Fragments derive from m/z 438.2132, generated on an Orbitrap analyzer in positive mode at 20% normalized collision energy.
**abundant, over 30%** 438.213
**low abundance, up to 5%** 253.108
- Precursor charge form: [M+H]+
- Formulas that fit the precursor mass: C19H32FNO9 (-0.4 ppm), C23H27N5O4 (-0.9 ppm), C16H32F4N3O4P (-1.7 ppm); 59 CHNOPSFCl formulas within 5 ppm
- Neutral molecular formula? C23H27N5O4
- How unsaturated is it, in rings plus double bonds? 13
- What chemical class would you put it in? Organoheterocyclic compounds > Azoles
- Known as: 1-{1,4-DIOXA-8-AZASPIRO[4.5]DECAN-8-YL}-3-{[2-(4-METHOXYPHENYL)IMIDAZO[1,2-A]PYRAZIN-3-YL]AMINO}PROPAN-1-ONE
- Putative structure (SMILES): COc1ccc(-c2nc3cnccn3c2NCCC(=O)N2CCC3(CC2)OCCO3)cc1
